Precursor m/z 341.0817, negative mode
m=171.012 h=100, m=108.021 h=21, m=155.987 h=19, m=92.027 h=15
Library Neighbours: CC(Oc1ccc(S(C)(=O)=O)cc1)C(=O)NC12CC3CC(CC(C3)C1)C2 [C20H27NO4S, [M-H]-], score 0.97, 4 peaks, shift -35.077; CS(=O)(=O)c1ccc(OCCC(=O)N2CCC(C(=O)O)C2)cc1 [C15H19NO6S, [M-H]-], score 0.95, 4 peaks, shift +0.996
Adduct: [M+HCOO]-
Candidate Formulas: C12H14FN4O2P (-1.2 ppm), C13H16N2O4S (+1.4 ppm), C11H18FO6P (+3.4 ppm), C10H14F6O3 (-4.1 ppm), C11H15F3N2O2S (+9.7 ppm); 50 CHNOPSFCl formulas within 10 ppm
Formula: C13H16N2O4S
Groups: sulfone; urea; benzene ring; alkyne
Smiles: C#CCNC(=O)NCCOc1ccc(S(C)(=O)=O)cc1
Name: 1-[2-(4-methanesulfonylphenoxy)ethyl]-3-(prop-2-yn-1-yl)urea
Instrument: Bruker timsTOF Pro 2
Collision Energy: stepped 20/40/60 eV
Ccs: 172.5
